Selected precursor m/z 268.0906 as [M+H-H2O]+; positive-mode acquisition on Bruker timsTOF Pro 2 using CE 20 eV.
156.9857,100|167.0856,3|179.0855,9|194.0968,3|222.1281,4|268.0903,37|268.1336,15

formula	C14H17ClFNO2
fragments	156.9857 C7H3ClFO+
smiles	CC(C)(O)C1CCCN1C(=O)c1ccc(F)c(Cl)c1
